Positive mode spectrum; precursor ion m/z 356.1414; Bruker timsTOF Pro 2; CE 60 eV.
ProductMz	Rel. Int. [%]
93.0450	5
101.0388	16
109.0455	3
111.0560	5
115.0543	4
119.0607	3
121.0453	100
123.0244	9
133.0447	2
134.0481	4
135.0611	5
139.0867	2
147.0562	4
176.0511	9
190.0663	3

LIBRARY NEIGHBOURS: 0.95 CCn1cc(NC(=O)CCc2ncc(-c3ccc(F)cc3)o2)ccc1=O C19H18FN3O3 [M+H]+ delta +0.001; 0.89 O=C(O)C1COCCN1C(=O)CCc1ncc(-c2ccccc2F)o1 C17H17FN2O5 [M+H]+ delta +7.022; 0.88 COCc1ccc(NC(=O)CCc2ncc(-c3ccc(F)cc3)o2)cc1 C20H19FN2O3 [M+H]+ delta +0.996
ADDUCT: [M+H]+
FORMULA: C19H18FN3O3
FRAGMENTS: 176.0511 C10H7FNO+, 109.0455 C7H6F+, 93.0450 C5H5N2+
DIAGNOSTIC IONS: 109.0455 = fluorobenzyl
SMILES: CCn1cc(NC(=O)CCc2ncc(-c3ccccc3F)o2)ccc1=O
